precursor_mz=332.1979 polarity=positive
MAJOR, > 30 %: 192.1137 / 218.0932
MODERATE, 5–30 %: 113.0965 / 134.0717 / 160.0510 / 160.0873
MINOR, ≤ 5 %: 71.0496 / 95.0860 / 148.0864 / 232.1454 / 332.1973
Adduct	[M+H]+
Neutral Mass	331.1896
Formula	C18H25N3O3
Smiles	CCC1OCCCC1C(=O)Nc1nc2ccccc2n1CCOC
Instrument	Bruker timsTOF Pro 2
Collision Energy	40 eV
Ccs	176.0
